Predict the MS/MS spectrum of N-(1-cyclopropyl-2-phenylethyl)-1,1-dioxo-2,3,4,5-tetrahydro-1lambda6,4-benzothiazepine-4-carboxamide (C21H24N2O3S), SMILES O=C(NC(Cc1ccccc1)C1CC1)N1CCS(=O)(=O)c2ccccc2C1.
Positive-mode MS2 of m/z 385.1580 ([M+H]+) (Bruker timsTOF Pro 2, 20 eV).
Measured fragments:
| Ion m/z | norm. int. | Ion |
| ---: | ---: | ---: |
| 91.055 | 0.05 | C7H7+ |
| 145.102 | 0.13 | C11H13+ |
| 198.059 | 1.00 | C9H12NO2S+ |
| 224.038 | 0.08 | C10H10NO3S+ |
| 241.065 | 0.13 |  |
| 385.158 | 0.30 | C21H25N2O3S+ |
Ion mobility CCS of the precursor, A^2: 183.3
